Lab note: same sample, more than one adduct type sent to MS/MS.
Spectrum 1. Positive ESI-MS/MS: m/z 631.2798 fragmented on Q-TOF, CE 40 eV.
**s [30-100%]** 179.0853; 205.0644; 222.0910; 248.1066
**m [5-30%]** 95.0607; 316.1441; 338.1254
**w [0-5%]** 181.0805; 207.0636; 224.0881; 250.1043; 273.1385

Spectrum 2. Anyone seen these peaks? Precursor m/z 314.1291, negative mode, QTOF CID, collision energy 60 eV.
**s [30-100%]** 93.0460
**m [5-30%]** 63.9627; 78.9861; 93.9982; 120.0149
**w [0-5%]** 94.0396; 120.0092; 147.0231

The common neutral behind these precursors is 315.1363 from 631.2798 as [2M+H]+, 315.1364 from 314.1291 as [M-H]-.
- Best-fit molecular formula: C12H21N5O3S
- Main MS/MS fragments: from the [2M+H]+ precursor, 316.1441 C12H22N5O3S+, 248.1066 C9H18N3O3S+, 222.0910 C7H16N3O3S+, 205.0644 C7H13N2O3S+, 95.0607 C5H7N2+
- Connectivity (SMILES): CC(NC(=O)N1CCCN(S(C)(=O)=O)CC1)c1cn[nH]c1
